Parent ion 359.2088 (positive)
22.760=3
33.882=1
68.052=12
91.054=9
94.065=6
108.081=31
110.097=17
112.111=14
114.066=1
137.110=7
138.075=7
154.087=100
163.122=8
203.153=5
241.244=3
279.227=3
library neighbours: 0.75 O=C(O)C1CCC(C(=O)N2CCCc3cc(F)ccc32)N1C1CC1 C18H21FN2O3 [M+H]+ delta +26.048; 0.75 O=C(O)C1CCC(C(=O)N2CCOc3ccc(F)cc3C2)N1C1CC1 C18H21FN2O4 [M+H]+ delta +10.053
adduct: [M+H]+
neutral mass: 358.2005
candidate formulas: C16H33ClF2N2S (-1.6 ppm), C19H26N4O3 (+2.9 ppm), C24H26N2O (-8.3 ppm); 44 CHNOPSFCl formulas within 10 ppm
formula: C19H26N4O3
fragments: 163.122 C10H15N2+; 154.087 C8H12NO2+; 137.110 C8H13N2+; 112.111 C7H14N+; 110.097 C7H12N+; 108.081 C7H10N+; 91.054 C7H7+; 68.052 C4H6N+
smiles: CC(C)c1ncc2c(n1)CCN(C(=O)C1CCC(C(=O)O)N1C1CC1)C2
name: 1-cyclopropyl-5-[2-(propan-2-yl)-5H,6H,7H,8H-pyrido[4,3-d]pyrimidine-6-carbonyl]pyrrolidine-2-carboxylic acid
instrument: Bruker timsTOF Pro 2
collision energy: 40 eV
ccs: 279.3
